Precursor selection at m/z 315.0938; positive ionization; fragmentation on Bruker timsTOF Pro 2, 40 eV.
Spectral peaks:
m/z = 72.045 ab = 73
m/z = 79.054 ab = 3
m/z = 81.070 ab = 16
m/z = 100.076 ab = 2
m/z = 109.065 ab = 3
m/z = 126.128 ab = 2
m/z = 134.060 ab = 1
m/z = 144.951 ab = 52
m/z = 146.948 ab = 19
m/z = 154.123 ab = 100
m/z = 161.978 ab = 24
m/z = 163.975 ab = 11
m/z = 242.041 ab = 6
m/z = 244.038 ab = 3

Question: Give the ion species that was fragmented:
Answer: [M+H]+
Question: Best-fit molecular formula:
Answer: C14H19ClN2O2S
Question: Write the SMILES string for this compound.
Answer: O=C(NC1CCCC(C(=O)N(C)C)C1)c1sccc1Cl
